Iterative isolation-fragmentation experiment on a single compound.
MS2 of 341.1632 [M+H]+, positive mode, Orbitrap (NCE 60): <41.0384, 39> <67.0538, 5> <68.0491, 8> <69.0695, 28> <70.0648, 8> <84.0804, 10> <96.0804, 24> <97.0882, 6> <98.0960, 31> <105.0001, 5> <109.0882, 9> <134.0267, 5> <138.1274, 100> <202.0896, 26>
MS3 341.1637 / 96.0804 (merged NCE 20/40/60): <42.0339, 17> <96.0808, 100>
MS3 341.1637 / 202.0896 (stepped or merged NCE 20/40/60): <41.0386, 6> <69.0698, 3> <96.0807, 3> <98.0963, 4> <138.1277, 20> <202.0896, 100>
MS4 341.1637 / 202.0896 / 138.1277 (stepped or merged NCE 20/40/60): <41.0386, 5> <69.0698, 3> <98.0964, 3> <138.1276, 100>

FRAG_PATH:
C15H25N4O3S+, minus C9H15N3O3S gives C6H10N+
C15H25N4O3S+, minus C6H9N3O gives C9H16NO2S+
Candidate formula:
C15H24N4O3S
Give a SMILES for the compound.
COc1nccnc1N(C)CC1CCN(S(=O)(=O)C2CC2)CC1
